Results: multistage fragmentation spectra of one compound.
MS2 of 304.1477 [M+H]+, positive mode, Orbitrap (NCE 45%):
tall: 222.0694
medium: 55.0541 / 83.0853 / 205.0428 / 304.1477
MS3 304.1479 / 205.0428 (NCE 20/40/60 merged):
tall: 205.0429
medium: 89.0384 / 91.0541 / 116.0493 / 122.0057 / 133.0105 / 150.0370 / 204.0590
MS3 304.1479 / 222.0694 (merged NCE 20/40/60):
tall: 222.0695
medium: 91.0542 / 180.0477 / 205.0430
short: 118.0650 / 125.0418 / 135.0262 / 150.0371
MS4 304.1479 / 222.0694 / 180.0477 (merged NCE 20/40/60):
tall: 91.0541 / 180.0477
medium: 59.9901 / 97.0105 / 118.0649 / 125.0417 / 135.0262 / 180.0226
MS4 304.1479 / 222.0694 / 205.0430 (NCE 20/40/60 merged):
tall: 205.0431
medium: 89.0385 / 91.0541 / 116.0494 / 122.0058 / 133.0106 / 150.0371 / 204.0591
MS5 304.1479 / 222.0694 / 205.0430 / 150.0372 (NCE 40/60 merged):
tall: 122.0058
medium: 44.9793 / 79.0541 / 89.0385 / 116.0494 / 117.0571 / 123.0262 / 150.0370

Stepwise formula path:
C16H22N3OS+, minus C6H13N gives C10H9N2OS+
C16H22N3OS+, minus C6H10 gives C10H12N3OS+, minus CH2N2 gives C9H10NOS+
C16H22N3OS+, minus C6H10 gives C10H12N3OS+, minus H3N gives C10H9N2OS+, minus C2HNO gives C8H8NS+
formula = C16H21N3OS
smiles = c1(=O)[nH]c(NC2CCCCC2)nc2sc3c(c12)CCCC3
